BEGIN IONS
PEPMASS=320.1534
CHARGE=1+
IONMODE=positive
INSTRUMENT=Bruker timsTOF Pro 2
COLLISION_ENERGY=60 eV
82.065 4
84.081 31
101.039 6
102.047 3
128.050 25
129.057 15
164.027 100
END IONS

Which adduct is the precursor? [M+H]+. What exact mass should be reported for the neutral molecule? 319.1451. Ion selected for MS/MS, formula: C17H23ClN3O+. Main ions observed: 164.027 C9H7ClN+, 129.057 C9H7N+, 128.050 C9H6N+, 101.039 C8H5+, 84.081 C5H10N+. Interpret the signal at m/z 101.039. C8H5+. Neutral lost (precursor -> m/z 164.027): C8H16N2O. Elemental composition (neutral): C17H22ClN3O. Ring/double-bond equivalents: 8. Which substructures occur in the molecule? amide, tertiary amine, benzene ring, indole, pyrrolidine, aryl chloride. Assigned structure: CN(C)C1(C)CCN(C(=O)Cc2c[nH]c3cc(Cl)ccc23)C1.
